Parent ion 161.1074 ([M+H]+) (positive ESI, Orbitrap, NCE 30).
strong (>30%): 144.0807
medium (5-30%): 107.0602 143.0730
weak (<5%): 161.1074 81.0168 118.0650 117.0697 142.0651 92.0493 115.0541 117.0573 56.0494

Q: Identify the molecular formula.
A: C10H12N2
Q: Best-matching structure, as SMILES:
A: N1CC=CCC1c1cccnc1
Q: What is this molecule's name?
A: Anatabine
Q: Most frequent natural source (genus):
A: Nicotiana
